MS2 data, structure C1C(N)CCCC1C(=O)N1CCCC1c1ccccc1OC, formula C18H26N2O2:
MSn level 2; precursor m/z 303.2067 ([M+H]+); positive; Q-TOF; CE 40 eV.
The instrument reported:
161.0965 999
126.0914 164
178.1231 146
91.0545 129
146.0728 116
119.0492 98
81.0699 86
121.0650 74
107.0494 63
83.0853 56
129.0697 49
105.0700 34
135.0803 30
131.0855 29
98.0965 28
133.0650 27
